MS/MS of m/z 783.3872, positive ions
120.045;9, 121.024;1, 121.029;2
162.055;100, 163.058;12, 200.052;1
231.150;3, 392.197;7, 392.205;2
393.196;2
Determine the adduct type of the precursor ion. [2M+H]+. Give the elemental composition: C23H25N3O3. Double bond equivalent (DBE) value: 13. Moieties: amide; methoxy; benzene ring; indole; piperidine. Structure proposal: CC(=O)Nc1ccc(C(=O)N2CCC(c3c[nH]c4ccc(OC)cc34)CC2)cc1. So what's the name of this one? N-{4-[4-(5-methoxy-1H-indol-3-yl)piperidine-1-carbonyl]phenyl}acetamide. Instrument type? Bruker timsTOF Pro 2. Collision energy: 60 eV. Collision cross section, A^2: 274.5.
